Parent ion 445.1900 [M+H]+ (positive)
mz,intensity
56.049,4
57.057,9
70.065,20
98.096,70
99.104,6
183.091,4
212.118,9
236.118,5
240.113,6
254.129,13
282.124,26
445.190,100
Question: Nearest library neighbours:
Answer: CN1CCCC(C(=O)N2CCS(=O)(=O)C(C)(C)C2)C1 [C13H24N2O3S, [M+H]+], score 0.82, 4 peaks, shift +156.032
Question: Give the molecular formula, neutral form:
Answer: C22H28N4O4S
Question: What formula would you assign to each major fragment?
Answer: 282.124 C16H16N3O2+; 254.129 C15H16N3O+; 240.113 C14H14N3O+; 212.118 C13H14N3+; 99.104 C6H13N+; 98.096 C6H12N+; 70.065 C4H8N+; 57.057 C3H7N+
Question: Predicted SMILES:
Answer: CCc1nn2c(c1-c1ccc(C)c(S(=O)(=O)N3CCCCCC3)c1)NC(=O)CCC2=O
Question: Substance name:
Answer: 3-[3-(AZEPANE-1-SULFONYL)-4-METHYLPHENYL]-2-ETHYL-4H,5H,6H,7H,8H-PYRAZOLO[1,5-A][1,3]DIAZEPINE-5,8-DIONE
Question: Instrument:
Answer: Orbitrap ID-X
Question: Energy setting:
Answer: NCE 20/45/60 merged
